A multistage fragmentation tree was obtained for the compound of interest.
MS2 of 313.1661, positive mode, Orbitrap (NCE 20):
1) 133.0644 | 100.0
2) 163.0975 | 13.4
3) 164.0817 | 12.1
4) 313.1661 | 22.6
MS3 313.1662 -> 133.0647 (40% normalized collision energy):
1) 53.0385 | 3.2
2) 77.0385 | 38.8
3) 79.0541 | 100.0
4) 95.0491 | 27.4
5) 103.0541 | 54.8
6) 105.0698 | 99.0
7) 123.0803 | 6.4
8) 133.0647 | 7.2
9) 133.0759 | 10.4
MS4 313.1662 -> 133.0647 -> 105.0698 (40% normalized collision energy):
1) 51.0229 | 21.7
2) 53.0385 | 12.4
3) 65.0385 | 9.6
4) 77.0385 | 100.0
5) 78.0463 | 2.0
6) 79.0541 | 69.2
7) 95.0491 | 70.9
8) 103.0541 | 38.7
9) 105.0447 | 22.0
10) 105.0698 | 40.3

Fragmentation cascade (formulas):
C17H21N4O2+ -(C8H12N4O)-> C9H9O+ -(CO)-> C8H9+
Adduct: [M+H]+
Formula: C17H20N4O2
Smiles: Cc1ccc(C(=O)NCCCNC(=O)c2cnccn2)cc1C
